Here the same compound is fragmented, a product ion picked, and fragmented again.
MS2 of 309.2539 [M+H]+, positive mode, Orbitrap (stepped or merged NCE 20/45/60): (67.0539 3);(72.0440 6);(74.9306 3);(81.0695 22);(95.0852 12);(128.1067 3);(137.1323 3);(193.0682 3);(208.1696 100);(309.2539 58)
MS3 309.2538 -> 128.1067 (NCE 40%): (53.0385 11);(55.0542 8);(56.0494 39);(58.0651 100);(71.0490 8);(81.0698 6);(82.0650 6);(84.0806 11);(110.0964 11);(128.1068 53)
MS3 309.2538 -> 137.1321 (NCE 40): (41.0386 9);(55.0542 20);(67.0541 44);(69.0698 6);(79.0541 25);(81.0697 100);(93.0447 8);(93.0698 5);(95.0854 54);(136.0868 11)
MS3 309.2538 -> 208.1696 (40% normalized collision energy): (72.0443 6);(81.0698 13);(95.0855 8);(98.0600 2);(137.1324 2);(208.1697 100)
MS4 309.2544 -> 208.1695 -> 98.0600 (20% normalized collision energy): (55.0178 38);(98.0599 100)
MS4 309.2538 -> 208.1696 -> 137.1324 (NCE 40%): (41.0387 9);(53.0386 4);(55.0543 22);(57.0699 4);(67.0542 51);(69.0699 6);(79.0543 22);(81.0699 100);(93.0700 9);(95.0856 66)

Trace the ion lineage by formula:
C18H33N2O2+ -(C11H19NO)-> C7H14NO+
C18H33N2O2+ -(C8H16N2O2)-> C10H17+
C18H33N2O2+ -(C5H11NO)-> C13H22NO+ -(C8H14)-> C5H8NO+
C18H33N2O2+ -(C5H11NO)-> C13H22NO+ -(C3H5NO)-> C10H17+
Formula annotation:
C18H32N2O2
Proposed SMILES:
O=C(NCCN1CCC(O)CC1)C1CCCC2CCCCC21
